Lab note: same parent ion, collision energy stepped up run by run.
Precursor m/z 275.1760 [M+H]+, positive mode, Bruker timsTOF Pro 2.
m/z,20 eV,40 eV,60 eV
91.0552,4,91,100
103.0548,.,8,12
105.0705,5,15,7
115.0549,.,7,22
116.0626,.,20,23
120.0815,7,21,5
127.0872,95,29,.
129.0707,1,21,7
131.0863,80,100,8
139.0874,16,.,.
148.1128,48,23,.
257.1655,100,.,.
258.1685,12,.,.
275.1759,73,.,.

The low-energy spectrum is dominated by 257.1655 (C16H21N2O+), the high-energy spectrum by 91.0552 (C7H7+).
FORMULA: C16H22N2O2
SMILES: CC(C)(C#N)CC(=O)NCC(CCO)c1ccccc1
NAME: 3-cyano-N-(4-hydroxy-2-phenylbutyl)-3,3-dimethylpropanamide
